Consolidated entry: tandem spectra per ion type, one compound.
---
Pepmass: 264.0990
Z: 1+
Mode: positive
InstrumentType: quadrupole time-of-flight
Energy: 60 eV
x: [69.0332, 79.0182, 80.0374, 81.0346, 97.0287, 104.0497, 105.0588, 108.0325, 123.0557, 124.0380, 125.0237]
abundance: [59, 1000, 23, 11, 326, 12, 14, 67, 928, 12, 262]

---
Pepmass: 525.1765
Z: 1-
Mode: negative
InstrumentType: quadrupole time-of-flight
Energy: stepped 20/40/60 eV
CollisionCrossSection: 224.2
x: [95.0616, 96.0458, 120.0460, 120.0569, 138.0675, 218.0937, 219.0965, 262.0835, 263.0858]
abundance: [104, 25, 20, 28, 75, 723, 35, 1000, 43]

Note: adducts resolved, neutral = 263.0917 from 264.0990 as [M+H]+; 263.0919 from 525.1765 as [2M-H]-.
Formula: C12H13N3O4. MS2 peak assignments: from the [2M-H]- precursor, 262.0835 C12H12N3O4-; 218.0937 C11H12N3O2-; 138.0675 C6H8N3O-; 95.0616 C5H7N2-. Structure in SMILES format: C(=O)(NCc1ccc(C(=O)O)o1)c1cc(CC)[nH]n1.
